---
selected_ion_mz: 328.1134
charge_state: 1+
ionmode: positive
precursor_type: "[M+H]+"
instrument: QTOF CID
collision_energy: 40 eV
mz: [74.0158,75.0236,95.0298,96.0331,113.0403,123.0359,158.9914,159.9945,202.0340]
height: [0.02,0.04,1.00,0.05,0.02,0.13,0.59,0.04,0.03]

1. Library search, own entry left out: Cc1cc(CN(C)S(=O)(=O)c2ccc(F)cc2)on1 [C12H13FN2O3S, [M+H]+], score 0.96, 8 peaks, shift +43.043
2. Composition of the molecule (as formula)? C14H18FN3O3S
3. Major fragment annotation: 158.9914 C6H4FO2S+; 95.0298 C6H4F+
4. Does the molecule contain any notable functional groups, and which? sulfonamide; benzene ring; aryl fluoride
5. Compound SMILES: c1(C(C)(C)C)nc(CN(C)S(=O)(=O)c2ccc(F)cc2)no1
